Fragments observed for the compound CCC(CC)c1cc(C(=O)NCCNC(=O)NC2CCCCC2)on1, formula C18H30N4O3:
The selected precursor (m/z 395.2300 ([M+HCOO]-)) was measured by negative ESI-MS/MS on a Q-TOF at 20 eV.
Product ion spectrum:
Big peaks, over 30% at m/z 224.1406, 349.2253.
Mid-size peaks, 5 to 30% at m/z 210.1251.
Small peaks, up to 5% at m/z 85.0416, 250.1222.
